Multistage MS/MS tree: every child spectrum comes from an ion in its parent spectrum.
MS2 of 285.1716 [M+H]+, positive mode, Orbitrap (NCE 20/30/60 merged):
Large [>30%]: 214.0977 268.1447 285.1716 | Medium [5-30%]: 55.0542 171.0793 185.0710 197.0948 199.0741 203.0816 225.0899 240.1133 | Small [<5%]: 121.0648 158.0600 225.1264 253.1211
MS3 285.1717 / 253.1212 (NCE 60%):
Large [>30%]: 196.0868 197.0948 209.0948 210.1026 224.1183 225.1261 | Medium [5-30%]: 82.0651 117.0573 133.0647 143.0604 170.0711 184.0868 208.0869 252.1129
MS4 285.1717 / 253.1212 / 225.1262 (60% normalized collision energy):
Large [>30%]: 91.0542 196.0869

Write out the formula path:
C16H21N4O+, minus CH6N gives C15H15N3O+, minus CO gives C14H15N3+
formula: C16H20N4O
smiles: COc1ccc(-c2ccnc(N3CCC(N)CC3)n2)cc1
name: 1-[4-(4-methoxyphenyl)pyrimidin-2-yl]piperidin-4-amine
